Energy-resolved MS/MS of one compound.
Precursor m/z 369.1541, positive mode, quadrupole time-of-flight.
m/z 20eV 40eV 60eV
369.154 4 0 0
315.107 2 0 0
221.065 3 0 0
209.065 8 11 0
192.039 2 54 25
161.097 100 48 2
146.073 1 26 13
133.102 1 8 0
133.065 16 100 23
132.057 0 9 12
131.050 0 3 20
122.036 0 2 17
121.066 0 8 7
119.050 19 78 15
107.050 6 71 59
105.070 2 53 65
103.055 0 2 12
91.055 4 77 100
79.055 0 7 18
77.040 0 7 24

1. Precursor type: [M+H]+
2. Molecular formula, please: C17H19F3N4O2
3. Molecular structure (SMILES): O=C(NCc1ccccc1OC1CCC1)Nc1ccn(CC(F)(F)F)n1
